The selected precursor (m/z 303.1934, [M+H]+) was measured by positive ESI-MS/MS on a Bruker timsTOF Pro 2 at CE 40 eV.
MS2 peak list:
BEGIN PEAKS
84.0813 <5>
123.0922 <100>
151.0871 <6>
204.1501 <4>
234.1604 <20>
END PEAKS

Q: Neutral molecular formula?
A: C15H22N6O
Q: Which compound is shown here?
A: 1-[(2S)-2-[(1H-1,2,3-triazol-1-yl)methyl]pyrrolidin-1-yl]-2-(1,3,5-trimethyl-1H-pyrazol-4-yl)ethan-1-one
Q: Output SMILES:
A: Cc1nn(C)c(C)c1CC(=O)N1CCCC1Cn1ccnn1
